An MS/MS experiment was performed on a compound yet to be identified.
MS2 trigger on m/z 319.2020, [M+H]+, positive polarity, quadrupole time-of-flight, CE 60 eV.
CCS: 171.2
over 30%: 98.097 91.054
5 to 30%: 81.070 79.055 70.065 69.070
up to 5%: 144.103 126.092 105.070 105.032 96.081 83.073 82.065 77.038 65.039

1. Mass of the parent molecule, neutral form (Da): 318.1943
2. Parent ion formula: C18H27N2O3+
3. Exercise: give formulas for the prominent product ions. 98.097 C6H12N+, 91.054 C7H7+, 81.070 C6H9+
4. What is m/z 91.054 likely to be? C7H7+
5. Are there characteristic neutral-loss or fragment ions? 77.038 = phenyl
6. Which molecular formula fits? C18H26N2O3
7. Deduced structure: CC1CC(C(=O)O)CN(C(=O)NCC(C)(C)c2ccccc2)C1
8. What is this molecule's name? 5-methyl-1-[(2-methyl-2-phenylpropyl)carbamoyl]piperidine-3-carboxylic acid
